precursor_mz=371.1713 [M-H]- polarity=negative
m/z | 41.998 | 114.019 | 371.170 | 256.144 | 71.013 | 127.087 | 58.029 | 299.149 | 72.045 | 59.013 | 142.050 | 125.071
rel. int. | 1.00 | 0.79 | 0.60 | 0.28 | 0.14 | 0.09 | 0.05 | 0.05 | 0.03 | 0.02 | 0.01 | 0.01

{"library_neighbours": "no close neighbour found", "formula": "C19H24N4O4", "fragments": "256.144 C15H18N3O-; 114.019 C4H4NO3-; 41.998 CNO-", "diagnostic_ions": "59.013 = acetate or sugar cross-ring ion, 41.998 = cyanate", "class": "Organoheterocyclic compounds > Indoles and derivatives > Tryptamines and derivatives", "smiles": "O=C(O)CCNC(=O)N1CCN(C(=O)CCc2c[nH]c3ccccc23)CC1", "instrument": "Orbitrap ID-X", "collision_energy": "stepped or merged NCE 20/30/60"}
